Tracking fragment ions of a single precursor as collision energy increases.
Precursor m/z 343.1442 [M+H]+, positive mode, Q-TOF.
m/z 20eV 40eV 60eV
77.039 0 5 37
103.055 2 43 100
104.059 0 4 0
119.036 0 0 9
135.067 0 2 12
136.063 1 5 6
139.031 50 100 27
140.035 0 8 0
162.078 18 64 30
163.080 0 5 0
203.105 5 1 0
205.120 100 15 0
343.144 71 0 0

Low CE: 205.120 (C9H13N6+) most intense. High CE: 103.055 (C8H7+) most intense.
{"fragments": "205.120 C9H13N6+, 162.078 C7H8N5+, 139.031 C8H8Cl+, 103.055 C8H7+, 77.039 C6H5+", "formula": "C17H19ClN6", "name": "6-{4-[1-(2-chlorophenyl)ethyl]piperazin-1-yl}-7H-purine", "smiles": "CC(c1ccccc1Cl)N1CCN(c2ncnc3nc[nH]c23)CC1"}
